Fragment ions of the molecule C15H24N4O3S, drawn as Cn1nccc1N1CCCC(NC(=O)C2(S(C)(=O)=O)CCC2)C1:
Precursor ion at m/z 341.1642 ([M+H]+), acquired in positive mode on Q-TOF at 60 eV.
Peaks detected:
**dominant (30-100%)** 164.1170 [C9H14N3+] 162.1031 [C9H12N3+] 110.0718 [C5H8N3+] 108.0563 [C5H6N3+]
**intermediate (5-30%)** 207.1246 [C10H15N4O+] 165.1158 163.1103 150.0985 148.0873 [C8H10N3+] 138.1002 136.0864 [C7H10N3+] 134.0720 [C7H8N3+] 124.0866 [C6H10N3+] 122.0720 [C6H8N3+] 109.0765 [C6H9N2+] 96.0564 [C4H6N3+] 95.0608 [C5H7N2+] 83.0614 [C4H7N2+] 82.0528 [C4H6N2+] 81.0457 [C4H5N2+]
Collision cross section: 170.0
